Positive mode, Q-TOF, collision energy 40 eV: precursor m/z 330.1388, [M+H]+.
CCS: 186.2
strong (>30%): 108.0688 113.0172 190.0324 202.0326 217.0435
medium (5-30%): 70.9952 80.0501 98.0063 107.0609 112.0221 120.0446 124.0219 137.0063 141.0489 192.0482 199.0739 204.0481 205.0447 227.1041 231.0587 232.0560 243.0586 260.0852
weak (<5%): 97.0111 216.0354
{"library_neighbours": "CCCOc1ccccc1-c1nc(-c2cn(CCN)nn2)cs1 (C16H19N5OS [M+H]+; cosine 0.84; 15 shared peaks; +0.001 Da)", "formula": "C16H19N5OS", "rdbe": "10", "groups": "primary amine, benzene ring, thiazole", "smiles": "c1(OC(C)C)ccc(-c2nc(-c3cn(CCN)nn3)cs2)cc1"}
